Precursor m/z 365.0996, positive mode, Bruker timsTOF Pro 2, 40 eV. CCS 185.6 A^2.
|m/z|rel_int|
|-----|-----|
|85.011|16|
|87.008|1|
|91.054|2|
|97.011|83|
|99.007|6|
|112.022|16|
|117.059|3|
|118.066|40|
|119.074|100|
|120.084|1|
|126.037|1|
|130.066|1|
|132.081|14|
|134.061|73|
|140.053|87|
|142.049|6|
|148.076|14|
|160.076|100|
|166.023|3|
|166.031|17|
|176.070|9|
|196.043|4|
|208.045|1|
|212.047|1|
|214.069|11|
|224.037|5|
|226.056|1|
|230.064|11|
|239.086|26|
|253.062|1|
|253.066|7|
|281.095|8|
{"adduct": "[M+H]+", "formula": "C17H20N2O3S2", "smiles": "CCN(Cc1cccs1)S(=O)(=O)c1ccc2c(c1)CCN2C(C)=O"}
